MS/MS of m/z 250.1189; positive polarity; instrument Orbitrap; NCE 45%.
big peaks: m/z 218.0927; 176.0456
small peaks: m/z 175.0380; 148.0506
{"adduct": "[M+H]+", "formula": "C12H15N3O3", "class": "Organoheterocyclic compounds > Benzimidazoles > 2-benzimidazolylcarbamic acid esters", "smiles": "c1cc(OCCC)cc2[nH]c(NC(=O)OC)nc12", "name": "Oxibendazole"}
